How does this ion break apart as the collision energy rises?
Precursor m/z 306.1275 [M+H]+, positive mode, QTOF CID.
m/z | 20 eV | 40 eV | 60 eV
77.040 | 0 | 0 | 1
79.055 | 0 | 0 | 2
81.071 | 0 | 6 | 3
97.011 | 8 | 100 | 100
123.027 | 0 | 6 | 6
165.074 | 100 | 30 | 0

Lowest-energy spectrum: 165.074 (C10H13S+) on top. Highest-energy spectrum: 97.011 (C5H5S+) on top.
Question: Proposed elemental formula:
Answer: C15H19N3O2S
Question: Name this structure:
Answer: N-methyl-N-[(1,2,4-oxadiazol-3-yl)methyl]-1-(thiophen-2-yl)cyclohexane-1-carboxamide
Question: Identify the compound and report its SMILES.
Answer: CN(Cc1ncon1)C(=O)C1(c2cccs2)CCCCC1
